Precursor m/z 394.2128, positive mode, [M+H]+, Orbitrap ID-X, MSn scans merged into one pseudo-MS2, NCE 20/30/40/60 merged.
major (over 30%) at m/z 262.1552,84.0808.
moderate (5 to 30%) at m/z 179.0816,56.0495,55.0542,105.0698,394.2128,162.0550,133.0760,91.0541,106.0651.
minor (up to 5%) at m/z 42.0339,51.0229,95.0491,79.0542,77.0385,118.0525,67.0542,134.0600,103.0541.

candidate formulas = C23H27N3O3 (+0.7 ppm), C13H25F2N9O3 (+1.7 ppm), C20H31ClF3NO (+2.3 ppm), C12H30ClF2N7O3 (-2.9 ppm), C15H31F4N3O2S (-4.5 ppm); 30 CHNOPSFCl formulas within 5 ppm
formula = C23H27N3O3
rdbe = 12
groups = amide, benzene ring, pyridine, piperidine
smiles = C1CC(NC(=O)c2cc(C3CC3)[nH]c(=O)c2)CCN1C(=O)CCc1ccccc1
